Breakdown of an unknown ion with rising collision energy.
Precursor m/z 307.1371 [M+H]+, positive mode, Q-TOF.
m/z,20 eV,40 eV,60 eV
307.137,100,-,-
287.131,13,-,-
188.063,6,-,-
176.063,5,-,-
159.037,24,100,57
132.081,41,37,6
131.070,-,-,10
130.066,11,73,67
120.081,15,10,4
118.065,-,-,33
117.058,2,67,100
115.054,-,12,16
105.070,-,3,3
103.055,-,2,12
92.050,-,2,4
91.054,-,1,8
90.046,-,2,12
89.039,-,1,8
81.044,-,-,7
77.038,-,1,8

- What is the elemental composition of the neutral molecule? C15H16F2N4O
- Enter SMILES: Cn1nc(C(=O)NCC2CC2c2cccnc2)cc1C(F)F
